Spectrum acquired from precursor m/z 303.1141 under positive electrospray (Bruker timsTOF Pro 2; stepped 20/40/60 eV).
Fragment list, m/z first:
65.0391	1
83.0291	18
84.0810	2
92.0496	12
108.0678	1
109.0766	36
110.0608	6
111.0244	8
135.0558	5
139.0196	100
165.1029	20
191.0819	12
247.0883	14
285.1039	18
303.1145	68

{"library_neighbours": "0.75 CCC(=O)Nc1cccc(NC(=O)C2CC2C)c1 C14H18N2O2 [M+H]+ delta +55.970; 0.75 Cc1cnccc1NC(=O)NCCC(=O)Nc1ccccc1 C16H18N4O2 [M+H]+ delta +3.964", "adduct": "[M+H]+", "formula": "C16H15FN2O3", "neutral_losses": "H2O (water) to 285.1039", "smiles": "CCC(=O)Nc1cccc(NC(=O)c2ccc(O)cc2F)c1"}
